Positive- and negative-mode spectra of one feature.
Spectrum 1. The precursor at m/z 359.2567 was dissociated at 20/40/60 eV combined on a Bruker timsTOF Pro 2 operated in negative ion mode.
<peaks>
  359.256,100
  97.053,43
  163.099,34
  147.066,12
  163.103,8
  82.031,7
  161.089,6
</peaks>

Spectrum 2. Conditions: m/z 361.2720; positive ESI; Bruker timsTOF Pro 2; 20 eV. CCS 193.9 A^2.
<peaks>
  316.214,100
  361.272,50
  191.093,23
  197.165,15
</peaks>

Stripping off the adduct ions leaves 360.2640 from 359.2567 as [M-H]-; 360.2647 from 361.2720 as [M+H]+.
Anyone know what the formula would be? C19H32N6O. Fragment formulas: from the [M+H]+ precursor, 316.214 C17H26N5O+; 197.165 C11H21N2O+; 191.093 C9H11N4O+. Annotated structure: N1(C)C(C)=C(C(=O)NCC2(N(C)C)CCCCCC2)C(C)n2ncnc21.
